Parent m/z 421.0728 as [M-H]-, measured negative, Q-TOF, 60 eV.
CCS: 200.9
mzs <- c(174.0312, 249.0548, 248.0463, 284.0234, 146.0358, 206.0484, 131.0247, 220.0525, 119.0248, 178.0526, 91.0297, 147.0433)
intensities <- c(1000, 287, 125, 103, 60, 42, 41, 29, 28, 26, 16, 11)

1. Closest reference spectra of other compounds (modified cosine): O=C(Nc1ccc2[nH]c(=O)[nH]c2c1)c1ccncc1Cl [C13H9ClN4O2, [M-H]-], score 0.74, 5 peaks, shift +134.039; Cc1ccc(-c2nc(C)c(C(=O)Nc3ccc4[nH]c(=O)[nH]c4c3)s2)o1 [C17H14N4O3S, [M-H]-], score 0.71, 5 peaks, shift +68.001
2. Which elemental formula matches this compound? C18H19ClN4O4S
3. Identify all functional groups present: amide, sulfonamide, benzene ring, imidazole, aryl chloride
4. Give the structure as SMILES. CCN(CC)S(=O)(=O)c1cc(C(=O)Nc2ccc3[nH]c(=O)[nH]c3c2)ccc1Cl
